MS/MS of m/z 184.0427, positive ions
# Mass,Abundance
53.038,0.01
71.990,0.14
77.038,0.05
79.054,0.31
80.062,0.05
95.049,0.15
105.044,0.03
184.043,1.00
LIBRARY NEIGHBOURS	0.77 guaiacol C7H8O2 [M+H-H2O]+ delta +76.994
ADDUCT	[M+H]+
FORMULA	C8H9NO2S
GROUPS	carboxylic acid, thiazole
SMILES	O=C(O)c1nc2c(s1)CCCC2
INSTRUMENT	Orbitrap ID-X
COLLISION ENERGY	NCE 20/60 merged
